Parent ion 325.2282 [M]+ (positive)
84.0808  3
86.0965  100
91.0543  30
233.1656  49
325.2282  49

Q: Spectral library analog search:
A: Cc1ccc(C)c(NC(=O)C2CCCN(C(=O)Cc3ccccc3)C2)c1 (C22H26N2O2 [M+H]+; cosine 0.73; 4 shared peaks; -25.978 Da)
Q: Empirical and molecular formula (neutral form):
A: C21H29N2O+
Q: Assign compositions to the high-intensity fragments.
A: 233.1656 C14H21N2O+, 91.0543 C7H7+, 86.0965 C5H12N+
Q: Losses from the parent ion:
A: C7H8 (toluene) to 233.1656
Q: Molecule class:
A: Organic acids and derivatives > Carboxylic acids and derivatives > Amino acids, peptides, and analogues
Q: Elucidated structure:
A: CC[N+](CC)(CC(=O)Nc1c(C)cccc1C)Cc1ccccc1
Q: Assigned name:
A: Denatonium
Q: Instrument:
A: Orbitrap ID-X
Q: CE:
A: NCE 20
